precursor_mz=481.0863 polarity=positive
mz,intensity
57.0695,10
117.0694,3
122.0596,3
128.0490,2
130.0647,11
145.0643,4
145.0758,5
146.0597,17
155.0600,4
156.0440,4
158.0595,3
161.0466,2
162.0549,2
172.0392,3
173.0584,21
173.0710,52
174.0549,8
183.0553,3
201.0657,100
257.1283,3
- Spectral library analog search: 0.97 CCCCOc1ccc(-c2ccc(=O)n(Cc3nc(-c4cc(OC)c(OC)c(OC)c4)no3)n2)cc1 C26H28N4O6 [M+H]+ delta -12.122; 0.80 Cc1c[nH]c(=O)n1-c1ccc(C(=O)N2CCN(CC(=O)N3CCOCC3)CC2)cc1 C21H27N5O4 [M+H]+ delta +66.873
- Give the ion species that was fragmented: [M+H]+
- MolecularFormula: C23H21BrN4O3
- What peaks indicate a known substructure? 57.0695 = butyl cation
- List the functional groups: benzene ring, aryl bromide
- Compound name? 2-{[3-(2-BROMOPHENYL)-1,2,4-OXADIAZOL-5-YL]METHYL}-6-(4-BUTOXYPHENYL)-2,3-DIHYDROPYRIDAZIN-3-ONE
- Proposed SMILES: CCCCOc1ccc(-c2ccc(=O)n(Cc3nc(-c4ccccc4Br)no3)n2)cc1
- Which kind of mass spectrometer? Orbitrap ID-X
- Which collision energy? 60% (normalized)
